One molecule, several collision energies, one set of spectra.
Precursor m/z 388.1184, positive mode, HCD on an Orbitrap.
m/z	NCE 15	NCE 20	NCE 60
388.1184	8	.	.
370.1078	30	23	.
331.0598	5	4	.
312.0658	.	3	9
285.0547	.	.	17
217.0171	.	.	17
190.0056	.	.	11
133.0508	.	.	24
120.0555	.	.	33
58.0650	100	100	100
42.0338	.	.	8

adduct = [M+H]+
fragments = 370.1078 C18H17ClN5O2+, 285.0547 C14H10ClN4O+, 217.0171 C11H6ClN2O+, 190.0056 C10H5ClNO+, 58.0650 C3H8N+
formula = C18H18ClN5O3
smiles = c1(-n2nc(-c3ccc(Cl)cc3)cc(C(=O)NC(C)CO)c2=O)cnn(C)c1
